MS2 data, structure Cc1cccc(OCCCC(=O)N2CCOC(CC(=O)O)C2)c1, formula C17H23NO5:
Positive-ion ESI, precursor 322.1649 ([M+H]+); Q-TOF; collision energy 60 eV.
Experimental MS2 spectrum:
# BIG PEAKS
85.029, 86.060
# MID-SIZE PEAKS
70.029, 82.029, 88.040, 91.055, 112.076, 121.066, 128.071, 130.051, 130.087, 214.108
